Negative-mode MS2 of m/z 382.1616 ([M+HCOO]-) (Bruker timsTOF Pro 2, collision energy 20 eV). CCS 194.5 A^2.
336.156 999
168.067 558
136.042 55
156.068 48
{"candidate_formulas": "C16H23N3O5 (-1.1 ppm), C15H29FNO2PS (-2.0 ppm), C16H29ClFNOS (-2.5 ppm), C10H21F2N9S (+7.5 ppm), C17H21F2N3O2 (+9.5 ppm); 37 CHNOPSFCl formulas within 10 ppm", "formula": "C16H23N3O5", "neutral_losses": "CH2O2 (formic acid from the adduct) to 336.156", "smiles": "COC(=O)c1cc(CNC(=O)NC(C)CN2CCCC2=O)oc1C"}
